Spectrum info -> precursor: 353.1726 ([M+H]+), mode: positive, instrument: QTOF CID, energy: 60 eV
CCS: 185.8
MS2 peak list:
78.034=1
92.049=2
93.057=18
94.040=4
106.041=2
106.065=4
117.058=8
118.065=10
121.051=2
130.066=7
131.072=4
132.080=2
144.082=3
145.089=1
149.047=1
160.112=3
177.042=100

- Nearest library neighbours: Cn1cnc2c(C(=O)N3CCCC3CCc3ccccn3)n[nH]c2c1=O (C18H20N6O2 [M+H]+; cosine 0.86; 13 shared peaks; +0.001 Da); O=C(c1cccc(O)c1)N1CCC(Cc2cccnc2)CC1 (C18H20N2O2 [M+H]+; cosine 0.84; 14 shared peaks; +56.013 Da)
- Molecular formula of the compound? C18H20N6O2
- Can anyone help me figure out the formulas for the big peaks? 177.042 C7H5N4O2+; 118.065 C8H8N+; 93.057 C6H7N+
- Please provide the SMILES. Cn1nc(C(=O)N2CCCC2CCc2ccccn2)c2nc[nH]c(=O)c21
